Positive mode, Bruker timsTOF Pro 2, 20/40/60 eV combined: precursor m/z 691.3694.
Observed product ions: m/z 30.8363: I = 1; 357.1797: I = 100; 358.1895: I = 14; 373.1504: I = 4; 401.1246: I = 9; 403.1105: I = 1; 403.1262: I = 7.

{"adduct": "[2M+Na]+", "formula": "C18H26N2O4", "precursor_ion": "C36H52N4NaO8+"}
